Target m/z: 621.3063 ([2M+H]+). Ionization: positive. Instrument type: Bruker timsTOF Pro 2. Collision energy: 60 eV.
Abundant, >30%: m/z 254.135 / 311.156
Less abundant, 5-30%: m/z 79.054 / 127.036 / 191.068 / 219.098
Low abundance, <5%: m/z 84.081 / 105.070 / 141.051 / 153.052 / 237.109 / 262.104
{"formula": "C16H20F2N2O2", "smiles": "CNC(=O)N1C2CCC1CC(O)(Cc1ccc(F)cc1F)C2"}
